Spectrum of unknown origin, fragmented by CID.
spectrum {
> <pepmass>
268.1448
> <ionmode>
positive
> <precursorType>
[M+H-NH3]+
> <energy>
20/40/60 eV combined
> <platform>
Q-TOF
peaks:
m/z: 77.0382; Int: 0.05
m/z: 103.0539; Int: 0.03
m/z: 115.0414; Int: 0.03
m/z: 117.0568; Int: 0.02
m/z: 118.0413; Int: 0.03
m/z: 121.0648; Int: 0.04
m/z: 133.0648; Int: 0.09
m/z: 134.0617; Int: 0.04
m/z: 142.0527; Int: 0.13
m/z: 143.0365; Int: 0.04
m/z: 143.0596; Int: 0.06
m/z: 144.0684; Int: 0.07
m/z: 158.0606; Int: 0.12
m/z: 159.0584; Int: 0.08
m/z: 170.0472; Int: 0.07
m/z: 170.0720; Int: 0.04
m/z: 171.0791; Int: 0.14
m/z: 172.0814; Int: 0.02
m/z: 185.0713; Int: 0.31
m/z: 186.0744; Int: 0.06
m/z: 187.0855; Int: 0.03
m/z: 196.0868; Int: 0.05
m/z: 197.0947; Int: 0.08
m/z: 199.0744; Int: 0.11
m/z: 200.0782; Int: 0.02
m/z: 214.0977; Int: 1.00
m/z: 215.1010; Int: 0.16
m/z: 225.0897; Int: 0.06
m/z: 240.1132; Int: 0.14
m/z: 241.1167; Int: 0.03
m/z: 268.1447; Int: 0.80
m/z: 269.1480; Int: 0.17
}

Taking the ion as [M+H-NH3]+, the neutral mass is 268.1448 + 16.0193 = 284.1641 Da.
Exam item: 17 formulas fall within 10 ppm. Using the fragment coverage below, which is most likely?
C16H20N4O +1.3 ppm, 83%
C8H24N6O3S +3.6 ppm, 72%
C15H25ClN2O -5.2 ppm, 60%
C11H20F4N4 +5.9 ppm, 58%
C9H17FN10 +6.7 ppm, 58%
Flag: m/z 144.0684 has no C8H24N6O3S-derived formula; C16H20N4O gives C9H8N2+.
The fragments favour C16H20N4O (+1.3 ppm; RDBE 9).
The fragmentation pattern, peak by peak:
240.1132 C14H14N3O+, loss of ethylene (C2H4)
214.0977 C12H12N3O+, loss of C4H6
199.0744 C11H9N3O+, loss of C5H9
185.0713 C11H9N2O+, loss of C5H9N
142.0527 C9H6N2+, loss of C7H12NO
We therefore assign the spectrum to COc1ccc(-c2ccnc(N3CCC(N)CC3)n2)cc1, a compound of formula C16H20N4O.
